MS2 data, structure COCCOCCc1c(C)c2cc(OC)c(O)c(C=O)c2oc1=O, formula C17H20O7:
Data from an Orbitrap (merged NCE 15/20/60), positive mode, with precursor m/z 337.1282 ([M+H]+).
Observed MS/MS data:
43.0180:32 117.0700:85 131.0493:88 145.0650:114 173.0601:134 189.0549:31 190.0629:108 201.0550:45 218.0580:197 233.0814:54 249.0763:29 261.0759:999
